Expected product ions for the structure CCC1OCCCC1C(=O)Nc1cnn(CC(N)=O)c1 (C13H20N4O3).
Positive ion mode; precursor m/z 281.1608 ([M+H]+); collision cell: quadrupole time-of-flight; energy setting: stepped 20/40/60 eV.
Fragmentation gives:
**Strong (> 30 %)** 113.0965 [C7H13O+],141.0774 [C5H9N4O+],281.1611 [C13H21N4O3+]
**Medium (5–30 %)** 71.0496 [C4H7O+],95.0859 [C7H11+],96.0561 [C4H6N3+],141.0917 [C8H13O2+],263.1506 [C13H19N4O2+]
Collision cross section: 173.0
